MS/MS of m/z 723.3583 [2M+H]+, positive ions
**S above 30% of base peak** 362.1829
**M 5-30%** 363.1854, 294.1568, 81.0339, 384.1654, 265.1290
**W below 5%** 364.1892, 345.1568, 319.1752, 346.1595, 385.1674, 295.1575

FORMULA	C17H23N5O4
GROUPS	amide; urea; morpholine; furan; pyrazole
SMILES	CC1CN(C(=O)Cn2cc(NC(=O)NCc3ccco3)cn2)CC(C)O1
INSTRUMENT	Bruker timsTOF Pro 2
COLLISION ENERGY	40 eV
CCS	266.5
